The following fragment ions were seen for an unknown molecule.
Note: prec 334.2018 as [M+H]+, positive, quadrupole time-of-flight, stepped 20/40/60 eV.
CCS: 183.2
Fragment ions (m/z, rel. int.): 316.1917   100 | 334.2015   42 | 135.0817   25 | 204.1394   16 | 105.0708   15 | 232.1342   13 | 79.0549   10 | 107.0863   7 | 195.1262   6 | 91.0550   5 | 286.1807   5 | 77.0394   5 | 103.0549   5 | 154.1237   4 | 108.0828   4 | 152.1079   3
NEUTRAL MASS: 333.1940
NEUTRAL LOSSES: H2O (water) to 316.1917
FORMULA: C19H27NO4
GROUPS: amide; alcohol; benzene ring; pyrrolidine
SMILES: CCc1ccc(OCC(=O)N2CCCC2C2COCCC2O)cc1
